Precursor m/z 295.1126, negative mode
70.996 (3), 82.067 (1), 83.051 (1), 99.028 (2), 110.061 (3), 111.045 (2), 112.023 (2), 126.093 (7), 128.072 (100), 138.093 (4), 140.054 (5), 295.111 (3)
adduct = [M-H]-
candidate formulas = C14H20N2O3S (+1.4 ppm), C9H21ClN6OS (+4.3 ppm), C16H21ClO3 (+6.6 ppm); 34 CHNOPSFCl formulas within 10 ppm
formula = C14H20N2O3S
precursor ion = C14H19N2O3S-
groups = carboxylic acid, amide, thiazole
smiles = Cc1nc(CCCC(=O)NC2CCC(C(=O)O)C2)cs1
name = (1S,3R)-3-[4-(2-methyl-1,3-thiazol-4-yl)butanamido]cyclopentane-1-carboxylic acid
instrument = Bruker timsTOF Pro 2
collision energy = 40 eV
ccs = 173.2
